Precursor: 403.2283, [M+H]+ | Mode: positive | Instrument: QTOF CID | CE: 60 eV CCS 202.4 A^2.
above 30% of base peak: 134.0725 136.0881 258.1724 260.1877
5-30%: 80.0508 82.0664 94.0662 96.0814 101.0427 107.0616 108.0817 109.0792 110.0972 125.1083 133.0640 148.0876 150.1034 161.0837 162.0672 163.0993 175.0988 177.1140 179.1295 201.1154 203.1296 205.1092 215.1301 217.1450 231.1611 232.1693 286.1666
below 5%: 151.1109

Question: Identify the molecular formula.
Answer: C20H30N6OS
Question: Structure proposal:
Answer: CN1CC2CN(c3cc4c(nn3)CCN(C(=O)NCC3CCCS3)C4)CC2C1
